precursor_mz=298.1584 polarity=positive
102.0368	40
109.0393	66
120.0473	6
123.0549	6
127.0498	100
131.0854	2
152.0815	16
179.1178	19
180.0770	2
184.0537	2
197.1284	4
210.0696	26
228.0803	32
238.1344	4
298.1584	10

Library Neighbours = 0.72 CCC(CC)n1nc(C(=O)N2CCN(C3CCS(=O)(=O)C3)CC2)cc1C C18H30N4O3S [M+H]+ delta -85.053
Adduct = [M+H]+
Formula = C14H23N3O2S
Precursor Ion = C14H24N3O2S+
Fragments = 228.0803 C9H14N3O2S+; 210.0696 C9H12N3OS+; 179.1178 C10H15N2O+; 152.0815 C7H10N3O+; 120.0473 C4H10NOS+; 109.0393 C5H5N2O+; 102.0368 C4H8NS+
Smiles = CCC(CC)n1nc(C)cc1C(=O)N1CC[S+]([O-])CC1
Instrument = Orbitrap ID-X
Collision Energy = 30% (normalized)
